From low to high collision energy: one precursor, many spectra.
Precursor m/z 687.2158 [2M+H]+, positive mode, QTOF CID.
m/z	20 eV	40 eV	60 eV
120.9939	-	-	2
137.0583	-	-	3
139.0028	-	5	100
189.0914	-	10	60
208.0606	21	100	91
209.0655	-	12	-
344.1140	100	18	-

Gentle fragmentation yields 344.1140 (C18H18NO6+) as the main ion, while stronger fragmentation makes 139.0028 (C6H3O4+) the main ion.
1. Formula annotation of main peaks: 344.1140 C18H18NO6+, 208.0606 C10H10NO4+, 189.0914 C12H13O2+, 139.0028 C6H3O4+
2. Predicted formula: C18H17NO6
3. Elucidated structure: O=C(O)c1coc(C(=O)N2CCCC2c2ccc3c(c2)OCCO3)c1
